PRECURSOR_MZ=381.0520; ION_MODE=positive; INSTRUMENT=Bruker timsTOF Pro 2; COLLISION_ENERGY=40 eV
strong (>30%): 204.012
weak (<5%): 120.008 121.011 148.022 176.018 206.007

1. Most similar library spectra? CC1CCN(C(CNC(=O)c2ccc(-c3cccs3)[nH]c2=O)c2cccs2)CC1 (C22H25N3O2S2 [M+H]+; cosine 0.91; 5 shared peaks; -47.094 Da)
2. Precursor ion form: [M+H]+
3. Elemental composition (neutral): C17H11F3N2O3S
4. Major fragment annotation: 204.012 C10H6NO2S+
5. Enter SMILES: O=C(Nc1cccc(OC(F)(F)F)c1)c1ccc(-c2cccs2)[nH]c1=O
6. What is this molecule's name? 2-oxo-6-(thiophen-2-yl)-N-[3-(trifluoromethoxy)phenyl]-1,2-dihydropyridine-3-carboxamide
